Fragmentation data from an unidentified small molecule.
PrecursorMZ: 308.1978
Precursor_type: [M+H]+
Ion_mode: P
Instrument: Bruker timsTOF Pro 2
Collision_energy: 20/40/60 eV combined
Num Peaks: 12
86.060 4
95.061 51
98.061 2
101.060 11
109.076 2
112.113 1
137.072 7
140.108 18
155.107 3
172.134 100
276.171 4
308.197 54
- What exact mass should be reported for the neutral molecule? 307.1896
- Elemental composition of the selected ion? C16H26N3O3+
- Assigned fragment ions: 172.134 C9H18NO2+; 140.108 C8H14NO+; 137.072 C7H9N2O+; 101.060 C5H9O2+; 95.061 C5H7N2+
- Looking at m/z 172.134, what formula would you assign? C9H18NO2+
- Single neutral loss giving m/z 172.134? C7H8N2O
- Formula: C16H25N3O3
- Note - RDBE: 6
- Functional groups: ester; amide; methoxy; pyrrolidine; pyrazole
- SMILES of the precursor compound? COC(=O)C1CCN(C(=O)CCc2cnn(C)c2)C1C(C)C
